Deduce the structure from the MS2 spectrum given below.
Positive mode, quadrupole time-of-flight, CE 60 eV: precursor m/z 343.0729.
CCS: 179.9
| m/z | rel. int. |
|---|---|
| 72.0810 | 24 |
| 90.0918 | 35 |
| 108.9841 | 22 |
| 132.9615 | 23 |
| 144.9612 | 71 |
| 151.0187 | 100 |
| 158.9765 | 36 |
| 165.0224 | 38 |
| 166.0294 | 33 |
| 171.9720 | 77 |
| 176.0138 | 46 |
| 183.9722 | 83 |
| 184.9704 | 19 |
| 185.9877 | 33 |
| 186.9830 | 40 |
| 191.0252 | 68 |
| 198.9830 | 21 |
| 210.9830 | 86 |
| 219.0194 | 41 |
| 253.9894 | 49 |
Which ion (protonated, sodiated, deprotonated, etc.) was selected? [M+H]+. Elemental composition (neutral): C14H16Cl2N4O2. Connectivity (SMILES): CC(CO)N(C)C(=O)Nc1ccn(-c2ccc(Cl)cc2Cl)n1.
